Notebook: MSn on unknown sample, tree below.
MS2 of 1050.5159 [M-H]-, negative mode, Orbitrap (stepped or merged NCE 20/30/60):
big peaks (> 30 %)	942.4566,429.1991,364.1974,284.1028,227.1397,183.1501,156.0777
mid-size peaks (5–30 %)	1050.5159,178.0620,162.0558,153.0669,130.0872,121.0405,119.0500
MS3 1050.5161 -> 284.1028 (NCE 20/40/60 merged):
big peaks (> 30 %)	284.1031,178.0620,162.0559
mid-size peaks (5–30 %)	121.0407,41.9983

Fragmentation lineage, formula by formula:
C52H68N13O11- -(C37H54N10O8)-> C15H14N3O3-
{"formula": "C52H69N13O11", "smiles": "CCC(C)C(NC(=O)C1CCCN1C(=O)C(Cc1cnc[nH]1)NC(=O)C(CCCCNC(=O)C(CCCN=C(N)N)NC(=O)OCc1ccccc1)NC(=O)C(Cc1ccc(O)cc1)NC(=O)c1cccnc1)C(=O)O"}
